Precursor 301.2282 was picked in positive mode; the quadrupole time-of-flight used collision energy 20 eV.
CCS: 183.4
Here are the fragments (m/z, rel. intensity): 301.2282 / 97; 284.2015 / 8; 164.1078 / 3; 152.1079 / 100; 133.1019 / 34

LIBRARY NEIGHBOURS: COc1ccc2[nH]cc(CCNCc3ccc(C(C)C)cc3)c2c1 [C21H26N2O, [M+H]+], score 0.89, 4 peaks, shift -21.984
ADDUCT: [M+H]+
CANDIDATE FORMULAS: C19H28N2O (+2.5 ppm), C17H33O2P (-3.0 ppm), C18H33ClO (-3.6 ppm), C12H25FN8 (+7.7 ppm); 8 CHNOPSFCl formulas within 10 ppm
FORMULA: C19H28N2O
GROUPS: amide; secondary amine; benzene ring; piperidine; pyrrolidine
NAME: 2-{8-azabicyclo[3.2.1]octan-3-yl}-N-[(2,4,6-trimethylphenyl)methyl]acetamide
SMILES: Cc1cc(C)c(CNC(=O)CC2CC3CCC(C2)N3)c(C)c1
